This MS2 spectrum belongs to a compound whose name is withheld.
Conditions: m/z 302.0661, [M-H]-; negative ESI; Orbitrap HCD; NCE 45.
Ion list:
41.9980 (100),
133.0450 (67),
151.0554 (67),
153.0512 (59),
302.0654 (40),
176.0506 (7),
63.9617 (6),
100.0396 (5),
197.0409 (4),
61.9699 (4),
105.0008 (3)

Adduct [M-H]- -> M = 302.0661 + 1.0073 = 303.0734 Da
We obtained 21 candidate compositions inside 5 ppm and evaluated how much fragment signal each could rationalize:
C8H16ClF2N5OS +0.5 ppm, 77%
C7H16F2N5O2PS +1.1 ppm, 100%
C16H14FNO2S +1.5 ppm, 82%
C13H15F2NO3S -2.3 ppm, 100%
C11H9F4N5O -3.1 ppm, 93%
Parsimony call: C13H15F2NO3S (-2.3 ppm, RDBE 6) beats C7H16F2N5O2PS, which covers the fragments equally but needs more heteroatom kinds.
Fragment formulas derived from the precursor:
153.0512 C9H7F2-, loss of C4H7NO3S
133.0450 C9H6F-, loss of C4H8FNO3S
105.0008 C3H5O2S-, loss of C10H9F2NO
63.9617 O2S-, loss of C13H14F2NO
61.9699 NOS-, loss of C13H14F2O2
41.9980 CNO-, loss of C12H14F2O2S; cyanate
Suggested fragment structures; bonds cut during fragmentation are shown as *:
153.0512 *c1cc(C2CC2)c(F)cc1F
105.0008 *S(=O)(=O)CCC
The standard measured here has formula C13H15F2NO3S and structure CCCS(=O)(=O)NC(=O)c1cc(C2CC2)c(F)cc1F.
